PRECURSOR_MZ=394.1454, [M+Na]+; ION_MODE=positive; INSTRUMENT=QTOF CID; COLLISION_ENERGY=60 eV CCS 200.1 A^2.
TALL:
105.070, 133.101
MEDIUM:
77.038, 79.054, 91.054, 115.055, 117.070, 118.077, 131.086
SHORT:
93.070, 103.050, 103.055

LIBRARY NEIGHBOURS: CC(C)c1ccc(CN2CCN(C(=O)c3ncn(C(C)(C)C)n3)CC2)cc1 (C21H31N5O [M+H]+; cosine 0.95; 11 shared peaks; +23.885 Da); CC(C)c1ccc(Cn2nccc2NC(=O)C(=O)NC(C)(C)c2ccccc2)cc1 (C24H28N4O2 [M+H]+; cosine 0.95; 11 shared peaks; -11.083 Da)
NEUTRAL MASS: 371.1555
FORMULA: C21H25NO3S
FRAGMENTS: 133.101 C10H13+, 105.070 C8H9+, 91.054 C7H7+
GROUPS: amide; sulfone; benzene ring
SMILES: CC(C)c1ccc(CS(=O)(=O)CC(=O)N2CCc3ccccc3C2)cc1
NAME: 2-{[4-(propan-2-yl)phenyl]methanesulfonyl}-1-(1,2,3,4-tetrahydroisoquinolin-2-yl)ethan-1-one
